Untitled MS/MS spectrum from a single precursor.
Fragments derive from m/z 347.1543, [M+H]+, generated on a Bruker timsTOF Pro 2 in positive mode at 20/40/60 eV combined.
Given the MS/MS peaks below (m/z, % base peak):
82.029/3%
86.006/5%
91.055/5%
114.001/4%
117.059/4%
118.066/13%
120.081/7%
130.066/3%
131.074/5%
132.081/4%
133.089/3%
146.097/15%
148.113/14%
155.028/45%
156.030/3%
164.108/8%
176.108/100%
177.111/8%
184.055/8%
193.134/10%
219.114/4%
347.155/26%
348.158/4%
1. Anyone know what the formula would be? C17H22N4O2S
2. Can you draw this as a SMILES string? C1CN(c2ccccc2CNC(=O)c2c(C)nsc2NC)CCO1
